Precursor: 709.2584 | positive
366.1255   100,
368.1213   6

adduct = [2M+Na]+
formula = C18H21N3O2S
instrument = Bruker timsTOF Pro 2
collision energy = 20 eV
ccs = 262.6
